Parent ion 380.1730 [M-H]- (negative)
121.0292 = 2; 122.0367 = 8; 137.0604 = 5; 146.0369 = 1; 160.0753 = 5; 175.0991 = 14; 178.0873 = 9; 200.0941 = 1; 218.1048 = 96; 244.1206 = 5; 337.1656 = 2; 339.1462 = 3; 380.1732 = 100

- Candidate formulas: C20H23N5O3 (+0.5 ppm), C18H25F2N5S (+1.1 ppm), C17H27N5O3S (-8.4 ppm); 60 CHNOPSFCl formulas within 10 ppm
- Empirical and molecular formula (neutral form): C20H23N5O3
- Fragment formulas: 218.1048 C10H12N5O-, 178.0873 C10H12NO2-, 175.0991 C9H11N4-
- What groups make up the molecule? amide, methoxy, benzene ring, pyrazole
- Give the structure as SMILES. COc1ccc2c(c1)OCC(NC(=O)c1cc(-c3c(C)nn(C)c3C)n[nH]1)C2
- Instrument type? Bruker timsTOF Pro 2
- CE: 20/40/60 eV combined
- Collision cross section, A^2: 209.2
